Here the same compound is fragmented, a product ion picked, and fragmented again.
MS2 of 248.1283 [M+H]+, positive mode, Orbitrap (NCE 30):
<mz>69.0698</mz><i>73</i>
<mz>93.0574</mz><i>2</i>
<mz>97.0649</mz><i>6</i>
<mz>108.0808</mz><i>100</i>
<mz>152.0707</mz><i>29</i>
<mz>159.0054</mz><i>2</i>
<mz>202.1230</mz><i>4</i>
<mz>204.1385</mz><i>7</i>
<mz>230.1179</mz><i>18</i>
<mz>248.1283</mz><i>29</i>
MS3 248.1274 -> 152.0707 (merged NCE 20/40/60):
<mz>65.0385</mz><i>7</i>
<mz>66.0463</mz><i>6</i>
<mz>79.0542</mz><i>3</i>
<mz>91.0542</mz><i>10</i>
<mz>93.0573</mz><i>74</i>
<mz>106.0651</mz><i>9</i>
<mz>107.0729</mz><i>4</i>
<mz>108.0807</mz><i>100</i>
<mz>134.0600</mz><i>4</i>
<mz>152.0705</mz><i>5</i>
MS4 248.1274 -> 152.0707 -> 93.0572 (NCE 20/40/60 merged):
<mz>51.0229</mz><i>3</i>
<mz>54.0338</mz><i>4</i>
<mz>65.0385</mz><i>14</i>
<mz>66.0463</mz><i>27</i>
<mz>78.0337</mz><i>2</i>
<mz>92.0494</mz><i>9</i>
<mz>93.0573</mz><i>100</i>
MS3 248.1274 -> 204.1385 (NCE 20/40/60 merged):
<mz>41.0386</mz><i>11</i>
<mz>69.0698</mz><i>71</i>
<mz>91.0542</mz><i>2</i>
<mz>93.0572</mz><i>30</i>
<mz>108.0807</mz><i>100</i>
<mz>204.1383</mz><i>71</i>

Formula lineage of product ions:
C14H18NO3+ -(C6H8O)-> C8H10NO2+ -(C2H3O2)-> C6H7N+
C14H18NO3+ -(CO2)-> C13H18NO+
Formula: C14H17NO3
Smiles: Cc1cc(NC(=O)C2CCCC2)ccc1C(=O)O
